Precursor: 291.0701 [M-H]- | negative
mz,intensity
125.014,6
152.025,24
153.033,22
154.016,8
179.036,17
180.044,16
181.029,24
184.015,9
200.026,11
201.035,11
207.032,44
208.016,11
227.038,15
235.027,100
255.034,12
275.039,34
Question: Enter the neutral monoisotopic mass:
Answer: 292.0772
Question: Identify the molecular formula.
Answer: C13H10F2N4O2
Question: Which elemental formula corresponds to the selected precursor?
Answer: C13H9F2N4O2-
Question: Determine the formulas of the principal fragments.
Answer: 275.039 C12H5F2N4O2-; 235.027 C12H3N4O2-; 207.032 C11H3N4O-
Question: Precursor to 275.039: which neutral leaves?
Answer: CH4
Question: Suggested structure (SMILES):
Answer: Cn1c(=O)oc2cc(Nc3cc(C(F)F)ncn3)ccc21
Question: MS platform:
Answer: Bruker timsTOF Pro 2
Question: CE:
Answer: 60 eV
Question: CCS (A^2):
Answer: 163.2
